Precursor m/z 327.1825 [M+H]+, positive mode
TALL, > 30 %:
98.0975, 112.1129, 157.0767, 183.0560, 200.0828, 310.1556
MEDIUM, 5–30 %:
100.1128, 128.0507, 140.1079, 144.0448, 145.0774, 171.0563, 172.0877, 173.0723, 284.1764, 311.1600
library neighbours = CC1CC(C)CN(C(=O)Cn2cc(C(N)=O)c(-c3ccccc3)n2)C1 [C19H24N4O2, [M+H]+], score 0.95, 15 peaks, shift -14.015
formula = C18H22N4O2
precursor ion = C18H23N4O2+
fragments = 310.1556 C18H20N3O2+, 112.1129 C7H14N+, 98.0975 C6H12N+
smiles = CC1CCN(C(=O)Cn2cc(C(N)=O)c(-c3ccccc3)n2)CC1
instrument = Bruker timsTOF Pro 2
collision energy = 40 eV
ccs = 186.3
